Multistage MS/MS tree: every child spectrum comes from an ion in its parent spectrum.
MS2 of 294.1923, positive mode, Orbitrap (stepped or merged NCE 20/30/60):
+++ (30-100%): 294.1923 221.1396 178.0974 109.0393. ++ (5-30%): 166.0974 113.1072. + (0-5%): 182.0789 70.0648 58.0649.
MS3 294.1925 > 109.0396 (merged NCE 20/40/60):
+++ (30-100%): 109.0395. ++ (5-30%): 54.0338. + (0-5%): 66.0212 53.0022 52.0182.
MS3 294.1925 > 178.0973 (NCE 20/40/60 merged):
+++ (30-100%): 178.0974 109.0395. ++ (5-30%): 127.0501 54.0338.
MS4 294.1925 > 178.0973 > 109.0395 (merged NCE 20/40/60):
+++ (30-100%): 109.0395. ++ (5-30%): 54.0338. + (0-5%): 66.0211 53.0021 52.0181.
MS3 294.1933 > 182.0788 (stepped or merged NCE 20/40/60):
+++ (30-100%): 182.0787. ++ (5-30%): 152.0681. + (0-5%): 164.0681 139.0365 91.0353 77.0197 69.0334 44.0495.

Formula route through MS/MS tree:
C14H24N5O2+ -(C9H19N3O)-> C5H5N2O+
C14H24N5O2+ -(C5H12N2O)-> C9H12N3O+ -(C4H7N)-> C5H5N2O+
1. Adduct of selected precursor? [M+H]+
2. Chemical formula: C14H23N5O2
3. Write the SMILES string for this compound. CCNC(=O)CN1CCCN(C(=O)c2ccnn2C)CC1
